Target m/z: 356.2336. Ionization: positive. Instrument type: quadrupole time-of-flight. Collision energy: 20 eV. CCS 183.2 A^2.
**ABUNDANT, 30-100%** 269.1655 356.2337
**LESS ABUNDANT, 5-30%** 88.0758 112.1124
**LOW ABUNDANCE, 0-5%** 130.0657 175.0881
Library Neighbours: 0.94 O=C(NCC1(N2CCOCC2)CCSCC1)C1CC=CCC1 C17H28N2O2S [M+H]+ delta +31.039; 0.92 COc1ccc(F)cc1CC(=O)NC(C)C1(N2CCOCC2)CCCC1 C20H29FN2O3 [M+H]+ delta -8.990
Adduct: [M+H]+
Neutral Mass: 355.2260
Candidate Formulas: C21H29N3O2 (+1.0 ppm), C13H34ClN7S (-6.1 ppm), C19H28F3N3 (+7.9 ppm), C18H33N3O2S (-8.5 ppm); 30 CHNOPSFCl formulas within 10 ppm
Formula: C21H29N3O2
Neutral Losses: C4H9NO (morpholine) to 269.1655
Diagnostic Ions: 130.0657 = indolylmethyl (quinolinium)
Smiles: O=C(Cc1c[nH]c2ccccc12)NCC1(N2CCOCC2)CCCCC1
